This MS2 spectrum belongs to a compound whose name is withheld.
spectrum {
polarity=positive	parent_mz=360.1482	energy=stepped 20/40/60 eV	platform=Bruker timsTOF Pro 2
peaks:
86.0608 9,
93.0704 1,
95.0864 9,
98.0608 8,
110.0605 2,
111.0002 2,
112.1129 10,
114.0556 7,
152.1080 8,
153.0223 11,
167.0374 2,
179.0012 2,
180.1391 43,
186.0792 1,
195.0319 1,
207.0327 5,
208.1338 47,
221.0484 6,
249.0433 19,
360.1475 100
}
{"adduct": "[M+H]+", "formula": "C19H22ClN3O2", "smiles": "O=C(CCCc1nc(-c2ccc(Cl)cc2)no1)N1CCC2(CCC2)C1"}
